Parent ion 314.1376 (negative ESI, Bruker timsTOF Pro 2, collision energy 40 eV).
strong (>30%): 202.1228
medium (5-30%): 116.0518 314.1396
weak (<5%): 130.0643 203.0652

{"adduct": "[M-H]-", "candidate_formulas": "C16H20F3NO2 (+0.8 ppm), C11H23F2N3O3S (+6.5 ppm), C18H21NO4 (-6.9 ppm), C11H21N7O2S (-9.1 ppm), C12H16F3N7 (+9.4 ppm); 36 CHNOPSFCl formulas within 10 ppm", "formula": "C16H20F3NO2", "fragments": "202.1228 C13H16NO-", "smiles": "CCC(C(=O)O)N1CCC(c2ccc(C(F)(F)F)cc2)CC1"}
